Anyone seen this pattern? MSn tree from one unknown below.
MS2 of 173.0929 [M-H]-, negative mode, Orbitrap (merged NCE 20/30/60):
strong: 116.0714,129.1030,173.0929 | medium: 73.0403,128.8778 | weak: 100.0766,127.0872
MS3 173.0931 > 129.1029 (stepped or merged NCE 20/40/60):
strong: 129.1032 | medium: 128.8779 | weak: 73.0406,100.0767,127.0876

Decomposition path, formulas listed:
C7H13N2O3- -(CO2)-> C6H13N2O-
Question: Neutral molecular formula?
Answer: C7H14N2O3
Question: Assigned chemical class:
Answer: Amino acids, peptides, and analogues
Question: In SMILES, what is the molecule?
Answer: CC(C)C(NC(=O)CN)C(=O)O
Question: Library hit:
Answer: Glycyl-L-valine
